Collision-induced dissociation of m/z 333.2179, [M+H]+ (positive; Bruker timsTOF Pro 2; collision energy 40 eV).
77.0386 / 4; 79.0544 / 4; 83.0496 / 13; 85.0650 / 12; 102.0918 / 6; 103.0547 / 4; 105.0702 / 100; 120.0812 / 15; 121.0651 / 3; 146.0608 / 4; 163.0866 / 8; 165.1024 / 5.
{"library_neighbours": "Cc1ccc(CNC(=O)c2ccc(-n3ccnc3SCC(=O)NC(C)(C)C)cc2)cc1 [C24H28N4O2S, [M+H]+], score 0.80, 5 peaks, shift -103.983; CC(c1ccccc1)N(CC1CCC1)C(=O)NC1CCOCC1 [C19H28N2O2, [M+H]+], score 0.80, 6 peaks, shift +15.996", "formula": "C19H28N2O3", "smiles": "CC1(NC(=O)NCc2cccc(COC3CCCC3)c2)CCOC1"}
